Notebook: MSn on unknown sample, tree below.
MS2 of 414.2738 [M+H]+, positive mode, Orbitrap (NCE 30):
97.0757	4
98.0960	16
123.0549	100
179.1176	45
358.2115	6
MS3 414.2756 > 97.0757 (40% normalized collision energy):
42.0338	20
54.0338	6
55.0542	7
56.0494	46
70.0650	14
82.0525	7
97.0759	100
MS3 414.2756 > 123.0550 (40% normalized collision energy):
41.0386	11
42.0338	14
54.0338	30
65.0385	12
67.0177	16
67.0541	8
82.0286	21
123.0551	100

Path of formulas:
C24H36N3O3+ -(C19H27NO3)-> C5H9N2+
C24H36N3O3+ -(C18H29NO2)-> C6H7N2O+
1. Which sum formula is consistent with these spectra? C24H35N3O3
2. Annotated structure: CCOc1ccc(C2(CNC(=O)c3c(C)nn(C(C)(C)C)c3C)CCOCC2)cc1
